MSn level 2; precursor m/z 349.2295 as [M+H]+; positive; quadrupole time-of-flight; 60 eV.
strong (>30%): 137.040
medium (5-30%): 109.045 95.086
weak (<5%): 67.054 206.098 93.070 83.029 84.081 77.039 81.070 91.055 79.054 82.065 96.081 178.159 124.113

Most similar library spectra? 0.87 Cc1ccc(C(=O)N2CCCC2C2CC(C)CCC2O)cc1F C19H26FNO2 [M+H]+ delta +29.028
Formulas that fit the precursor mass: C20H29FN2O2 (+2.6 ppm), C12H28N8O4 (-3.2 ppm), C13H26F2N8O (+7.1 ppm); 22 CHNOPSFCl formulas within 10 ppm
What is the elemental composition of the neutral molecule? C20H29FN2O2
Give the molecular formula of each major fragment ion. 137.040 C8H6FO+, 109.045 C7H6F+, 95.086 C7H11+
The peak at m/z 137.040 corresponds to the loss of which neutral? C12H24N2O
Structurally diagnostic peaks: 109.045 = fluorobenzyl, 84.081 = tetrahydropyridinium (piperidine type)
Assigned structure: Cc1cccc(C(=O)NC2CCN(CC3(O)CCCCC3)CC2)c1F
